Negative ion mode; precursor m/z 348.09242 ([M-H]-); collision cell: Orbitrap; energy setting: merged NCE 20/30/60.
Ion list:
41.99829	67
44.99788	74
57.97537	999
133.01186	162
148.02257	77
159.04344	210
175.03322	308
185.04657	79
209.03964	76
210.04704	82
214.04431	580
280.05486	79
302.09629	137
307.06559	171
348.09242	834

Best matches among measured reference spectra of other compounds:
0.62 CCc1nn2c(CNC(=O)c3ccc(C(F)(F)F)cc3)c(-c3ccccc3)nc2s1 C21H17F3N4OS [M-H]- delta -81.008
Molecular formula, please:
C18H15N5OS
Fragment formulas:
214.04431 C11H8N3S-; 41.99829 CNO-
Give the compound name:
N-({2-METHYL-6-PHENYLIMIDAZO[2,1-B][1,3,4]THIADIAZOL-5-YL}METHYL)PYRIDINE-3-CARBOXAMIDE
Candidate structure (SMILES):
Cc1nn2c(CNC(=O)c3cccnc3)c(-c3ccccc3)nc2s1
